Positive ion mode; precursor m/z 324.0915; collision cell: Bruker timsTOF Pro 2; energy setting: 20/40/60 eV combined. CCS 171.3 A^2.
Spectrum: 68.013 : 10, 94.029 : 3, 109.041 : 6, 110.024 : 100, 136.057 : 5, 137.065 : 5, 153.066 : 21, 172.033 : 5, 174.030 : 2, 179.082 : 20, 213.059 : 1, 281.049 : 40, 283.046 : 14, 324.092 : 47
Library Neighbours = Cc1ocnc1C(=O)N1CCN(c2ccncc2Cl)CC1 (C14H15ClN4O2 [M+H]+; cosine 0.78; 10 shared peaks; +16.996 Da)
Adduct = [M+H]+
Candidate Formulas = C15H15ClFN3O2 (+1.7 ppm), C13H11F6N3 (-4.6 ppm), C13H19F2NO2S2 (+5.3 ppm), C10H17F4NO4S (+8.6 ppm); 64 CHNOPSFCl formulas within 10 ppm
Formula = C15H15ClFN3O2
Precursor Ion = C15H16ClFN3O2+
Smiles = Cc1ocnc1C(=O)N1CCN(c2ccc(F)cc2Cl)CC1
